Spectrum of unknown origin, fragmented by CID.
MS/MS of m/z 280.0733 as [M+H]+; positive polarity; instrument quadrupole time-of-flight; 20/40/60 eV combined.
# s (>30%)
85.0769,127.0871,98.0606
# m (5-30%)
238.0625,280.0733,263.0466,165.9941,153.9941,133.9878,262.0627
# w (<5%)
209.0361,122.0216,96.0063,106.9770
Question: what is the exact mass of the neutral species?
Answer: 279.0653
Question: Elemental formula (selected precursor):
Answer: C10H13F3N3OS+
Question: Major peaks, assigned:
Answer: 127.0871 C6H11N2O+; 98.0606 C5H8NO+; 85.0769 C4H9N2+
Question: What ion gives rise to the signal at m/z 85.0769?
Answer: C4H9N2+
Question: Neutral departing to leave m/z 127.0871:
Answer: C4H2F3NS
Question: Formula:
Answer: C10H12F3N3OS
Question: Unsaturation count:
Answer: 5
Question: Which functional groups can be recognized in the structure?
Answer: lactam; tertiary amine; thiazole; trifluoromethyl
Question: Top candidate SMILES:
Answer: O=C1CCN(Cc2nc(C(F)(F)F)cs2)CCN1
